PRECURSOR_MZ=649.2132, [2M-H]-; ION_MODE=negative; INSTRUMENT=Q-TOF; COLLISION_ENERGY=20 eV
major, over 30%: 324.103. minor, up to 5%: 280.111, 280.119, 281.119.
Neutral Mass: 325.1096
Precursor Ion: C28H37N6O8S2-
Formula: C14H19N3O4S
Rdbe: 7
Name: 5-[1-(dimethylcarbamoyl)piperidine-4-amido]thiophene-3-carboxylic acid
Smiles: CN(C)C(=O)N1CCC(C(=O)Nc2cc(C(=O)O)cs2)CC1
